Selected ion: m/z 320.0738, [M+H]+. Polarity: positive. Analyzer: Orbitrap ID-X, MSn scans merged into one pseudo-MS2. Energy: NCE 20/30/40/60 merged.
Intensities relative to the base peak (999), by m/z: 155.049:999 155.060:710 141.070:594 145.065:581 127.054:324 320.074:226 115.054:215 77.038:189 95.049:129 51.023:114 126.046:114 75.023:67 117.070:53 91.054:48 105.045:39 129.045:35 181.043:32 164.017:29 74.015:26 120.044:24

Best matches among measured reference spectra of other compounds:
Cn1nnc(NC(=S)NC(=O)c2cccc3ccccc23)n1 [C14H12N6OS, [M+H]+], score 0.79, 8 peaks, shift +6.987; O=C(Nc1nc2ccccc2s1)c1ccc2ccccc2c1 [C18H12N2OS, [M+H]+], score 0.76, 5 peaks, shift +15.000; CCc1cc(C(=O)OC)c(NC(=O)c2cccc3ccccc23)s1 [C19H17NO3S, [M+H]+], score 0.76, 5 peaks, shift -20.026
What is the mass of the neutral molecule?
319.0667
Formulas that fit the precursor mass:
C19H13NO2S (-0.6 ppm), C11H17N3O4S2 (+1.5 ppm), C8H18FN3O5S2 (-2.1 ppm), C16H11F2NO4 (+2.8 ppm), C10H13N3O9 (+4.2 ppm); 35 CHNOPSFCl formulas within 5 ppm
Assigned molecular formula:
C19H13NO2S
Any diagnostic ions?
77.038 = phenyl
Which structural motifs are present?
ketone; thioether; benzene ring
Deduced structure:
O=C(CSc1nc2ccccc2o1)c1ccc2ccccc2c1
